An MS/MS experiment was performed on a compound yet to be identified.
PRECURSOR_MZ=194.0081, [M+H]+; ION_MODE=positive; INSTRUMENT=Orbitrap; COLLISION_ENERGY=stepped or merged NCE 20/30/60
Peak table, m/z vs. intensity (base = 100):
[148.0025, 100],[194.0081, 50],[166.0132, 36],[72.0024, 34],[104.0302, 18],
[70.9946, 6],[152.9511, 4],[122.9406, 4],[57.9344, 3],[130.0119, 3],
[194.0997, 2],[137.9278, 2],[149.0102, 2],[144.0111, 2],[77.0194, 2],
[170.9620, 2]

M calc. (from [M+H]+): 194.0081 - 1.0073 = 193.0008 Da
Only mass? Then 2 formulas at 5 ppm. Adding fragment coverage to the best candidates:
C6H5F2NO2S -0.4 ppm, 93%
C8H3NO5 -1.5 ppm, 64%
m/z 130.0119 unexplained by C8H3NO5; explained by C6H5F2NO2S as C5H5FNS+.
C6H5F2NO2S was retained as the molecular formula: -0.4 ppm, RDBE 4, best fragment agreement.
Fragment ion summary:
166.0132 C5H6F2NOS+, loss of carbon monoxide (CO)
148.0025 C5H4F2NS+, loss of formic acid (or H2O + CO) (CH2O2)
130.0119 C5H5FNS+, loss of CHFO2
Which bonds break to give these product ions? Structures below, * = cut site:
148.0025 *C(F)(F)c1nc(C)cs1
Our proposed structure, Cc1csc(C(F)(F)C(=O)O)n1, matches the formula C6H5F2NO2S.
